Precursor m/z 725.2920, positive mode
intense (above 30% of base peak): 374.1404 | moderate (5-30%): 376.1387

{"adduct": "[2M+Na]+", "formula": "C18H25NO4S", "precursor_ion": "C36H50N2NaO8S2+", "instrument": "Bruker timsTOF Pro 2", "collision_energy": "40 eV", "ccs": "266.6"}
